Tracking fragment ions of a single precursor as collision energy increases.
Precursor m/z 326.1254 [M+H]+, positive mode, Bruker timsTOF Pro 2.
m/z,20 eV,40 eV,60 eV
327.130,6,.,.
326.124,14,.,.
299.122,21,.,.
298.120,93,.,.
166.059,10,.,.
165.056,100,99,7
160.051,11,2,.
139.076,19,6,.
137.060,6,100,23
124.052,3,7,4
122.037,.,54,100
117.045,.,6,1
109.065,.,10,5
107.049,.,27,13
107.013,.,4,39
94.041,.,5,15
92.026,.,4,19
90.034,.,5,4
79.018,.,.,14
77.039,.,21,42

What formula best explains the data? C16H15N5O3. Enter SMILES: COc1cc(OC)cc(C(=O)Nc2cccc(-c3nnn[nH]3)c2)c1. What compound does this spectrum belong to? 3,5-dimethoxy-N-[3-(1H-1,2,3,4-tetrazol-5-yl)phenyl]benzamide.
